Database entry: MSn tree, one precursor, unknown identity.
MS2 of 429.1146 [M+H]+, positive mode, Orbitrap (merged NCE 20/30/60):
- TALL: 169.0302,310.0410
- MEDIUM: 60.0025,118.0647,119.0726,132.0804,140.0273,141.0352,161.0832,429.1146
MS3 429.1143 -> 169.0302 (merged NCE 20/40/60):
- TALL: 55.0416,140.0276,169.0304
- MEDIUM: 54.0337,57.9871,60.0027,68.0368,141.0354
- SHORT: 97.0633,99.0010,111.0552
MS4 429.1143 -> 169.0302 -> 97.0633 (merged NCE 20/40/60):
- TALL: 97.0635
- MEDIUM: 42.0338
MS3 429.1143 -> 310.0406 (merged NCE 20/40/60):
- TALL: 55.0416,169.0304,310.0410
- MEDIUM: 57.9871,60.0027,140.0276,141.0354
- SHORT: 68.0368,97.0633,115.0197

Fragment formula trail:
C21H22ClN4O2S+ -(C8H9N)-> C13H13ClN3O2S+
formula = C21H21ClN4O2S
smiles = Cc1cc(OCc2nnc(SCC(=O)N3CCc4ccccc43)n2C)ccc1Cl
